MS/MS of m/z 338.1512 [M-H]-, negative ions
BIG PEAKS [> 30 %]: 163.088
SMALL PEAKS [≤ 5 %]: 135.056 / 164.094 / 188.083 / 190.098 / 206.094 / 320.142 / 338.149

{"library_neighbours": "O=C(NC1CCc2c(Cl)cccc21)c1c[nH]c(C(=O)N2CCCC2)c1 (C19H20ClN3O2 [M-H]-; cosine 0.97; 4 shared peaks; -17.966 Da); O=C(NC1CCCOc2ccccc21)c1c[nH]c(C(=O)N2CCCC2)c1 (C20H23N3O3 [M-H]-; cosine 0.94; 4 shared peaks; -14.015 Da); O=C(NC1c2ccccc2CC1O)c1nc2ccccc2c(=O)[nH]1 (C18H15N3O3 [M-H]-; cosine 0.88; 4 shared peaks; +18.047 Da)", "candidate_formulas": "C10H23FN7O3P (+0.2 ppm), C19H21N3O3 (+0.5 ppm), C14H27F2N3S2 (-8.8 ppm); 45 CHNOPSFCl formulas within 10 ppm", "formula": "C19H21N3O3", "rdbe": "11", "groups": "amide; alcohol; benzene ring; pyrrolidine", "smiles": "O=C(NC1c2ccccc2CC1O)c1c[nH]c(C(=O)N2CCCC2)c1", "instrument": "Bruker timsTOF Pro 2", "collision_energy": "40 eV", "ccs": "196.0"}
